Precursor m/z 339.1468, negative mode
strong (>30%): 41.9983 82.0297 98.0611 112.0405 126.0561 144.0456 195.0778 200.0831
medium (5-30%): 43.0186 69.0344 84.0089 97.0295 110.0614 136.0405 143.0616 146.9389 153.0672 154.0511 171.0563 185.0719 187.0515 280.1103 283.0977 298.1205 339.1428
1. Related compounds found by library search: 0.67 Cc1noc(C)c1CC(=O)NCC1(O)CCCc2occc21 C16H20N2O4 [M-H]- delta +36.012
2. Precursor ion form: [M-H]-
3. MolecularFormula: C18H20N4O3
4. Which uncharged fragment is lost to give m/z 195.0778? C9H8N2
5. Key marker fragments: 41.9983 = cyanate
6. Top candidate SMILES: Cc1noc(C)c1CC(=O)NCC(O)c1ccc(-n2cccn2)cc1
7. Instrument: Orbitrap ID-X
8. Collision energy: 30% (normalized)
